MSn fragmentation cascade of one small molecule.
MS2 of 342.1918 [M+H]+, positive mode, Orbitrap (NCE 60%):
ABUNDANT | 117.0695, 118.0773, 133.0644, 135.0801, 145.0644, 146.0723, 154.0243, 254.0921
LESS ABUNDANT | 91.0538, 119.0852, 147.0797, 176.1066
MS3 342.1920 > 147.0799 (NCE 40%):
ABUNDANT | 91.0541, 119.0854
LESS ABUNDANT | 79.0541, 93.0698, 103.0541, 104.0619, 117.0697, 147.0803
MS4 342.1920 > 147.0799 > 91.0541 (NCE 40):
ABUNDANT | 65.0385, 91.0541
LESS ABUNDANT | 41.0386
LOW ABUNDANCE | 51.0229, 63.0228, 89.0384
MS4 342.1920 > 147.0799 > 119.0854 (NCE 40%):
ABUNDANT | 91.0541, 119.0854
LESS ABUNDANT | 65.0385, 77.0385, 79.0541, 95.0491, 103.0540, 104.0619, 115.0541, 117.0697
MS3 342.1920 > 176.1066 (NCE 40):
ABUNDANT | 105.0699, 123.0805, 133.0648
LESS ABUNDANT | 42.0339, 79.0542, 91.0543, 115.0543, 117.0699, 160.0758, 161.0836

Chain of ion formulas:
C18H24N5O2+ -(C8H13N5O)-> C10H11O+ -(C3H4O)-> C7H7+
C18H24N5O2+ -(C8H13N5O)-> C10H11O+ -(CO)-> C9H11+
C18H24N5O2+ -(C7H10N4O)-> C11H14NO+
1. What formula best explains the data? C18H23N5O2
2. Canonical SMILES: CNCc1c(C)cc(C(=O)Nc2cn[nH]c2C(=O)NC2CC2)cc1C
